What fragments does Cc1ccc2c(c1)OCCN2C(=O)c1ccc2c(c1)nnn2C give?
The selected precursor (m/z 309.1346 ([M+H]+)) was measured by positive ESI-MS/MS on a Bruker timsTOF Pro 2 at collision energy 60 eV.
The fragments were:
| m/z | rel. int. |
|---|---|
| 77.0394 | 5 |
| 78.0344 | 3 |
| 78.0465 | 2 |
| 90.0344 | 5 |
| 104.0502 | 25 |
| 117.0221 | 7 |
| 133.0641 | 100 |
CCS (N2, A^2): 174.7
